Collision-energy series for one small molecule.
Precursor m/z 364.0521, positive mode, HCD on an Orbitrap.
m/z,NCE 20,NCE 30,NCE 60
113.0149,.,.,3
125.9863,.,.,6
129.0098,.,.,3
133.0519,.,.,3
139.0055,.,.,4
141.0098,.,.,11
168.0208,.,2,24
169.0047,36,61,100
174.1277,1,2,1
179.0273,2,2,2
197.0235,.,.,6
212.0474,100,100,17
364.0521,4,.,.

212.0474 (C10H11ClNO2+) is most intense at low collision energy but is overtaken by 169.0047 (C8H6ClO2+) at high collision energy.
ADDUCT: [M+H]+
FORMULA: C16H14ClN3O3S
SMILES: c1(Cl)ccc(C(=O)NCCn2cnc3ccsc3c2=O)c(OC)c1
